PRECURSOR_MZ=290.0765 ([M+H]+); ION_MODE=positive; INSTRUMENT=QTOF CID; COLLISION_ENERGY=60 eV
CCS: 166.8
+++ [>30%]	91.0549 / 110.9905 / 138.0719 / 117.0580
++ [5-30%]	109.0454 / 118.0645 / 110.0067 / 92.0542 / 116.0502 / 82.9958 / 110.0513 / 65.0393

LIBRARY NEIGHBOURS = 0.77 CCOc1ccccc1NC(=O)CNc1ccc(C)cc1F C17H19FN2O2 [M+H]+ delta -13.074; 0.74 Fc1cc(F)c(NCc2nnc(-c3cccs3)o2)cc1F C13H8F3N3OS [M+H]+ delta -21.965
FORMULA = C14H12FN3OS
DIAGNOSTIC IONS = 109.0454 = fluorobenzyl
SMILES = c1ccc(C)c(NCc2nnc(-c3cccs3)o2)c1F
